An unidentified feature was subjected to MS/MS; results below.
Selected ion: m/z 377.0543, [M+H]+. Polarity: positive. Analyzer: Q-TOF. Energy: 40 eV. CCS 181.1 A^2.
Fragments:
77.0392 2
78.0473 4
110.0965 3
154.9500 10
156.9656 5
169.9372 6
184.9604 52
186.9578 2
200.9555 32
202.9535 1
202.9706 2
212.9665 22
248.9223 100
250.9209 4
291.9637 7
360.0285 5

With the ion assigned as [M+H]+, the free molecule has mass 377.0543 - 1.0073 = 376.0470.
Allowing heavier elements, C14H21BrN2O3S fits at +3.7 ppm (RDBE 5).
Product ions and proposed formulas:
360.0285 C14H19BrNO3S+, loss of ammonia (H3N)
291.9637 C9H11BrNO3S+, loss of C5H11N
248.9223 C7H6BrO3S+, loss of C7H16N2
184.9604 C7H6BrO+, loss of C7H16N2O2S
169.9372 C6H3BrO+, loss of C8H19N2O2S
156.9656 C6H6Br+, loss of C8H16N2O3S
154.9500 C6H4Br+, loss of C8H18N2O3S
78.0473 C6H6+, loss of C8H16BrN2O3S
Bond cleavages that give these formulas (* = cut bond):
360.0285 *C(C)C1CCCN(S(=O)(=O)c2ccc(OC)c(Br)c2)C1
248.9223 *S(=O)(=O)c1ccc(OC)c(Br)c1
184.9604 *c1ccc(OC)c(Br)c1
169.9372 *Oc1ccc(*)cc1Br
Spectrum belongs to 1-[1-(3-bromo-4-methoxybenzenesulfonyl)piperidin-3-yl]ethan-1-amine (C14H21BrN2O3S); structure given as COc1ccc(S(=O)(=O)N2CCCC(C(C)N)C2)cc1Br.
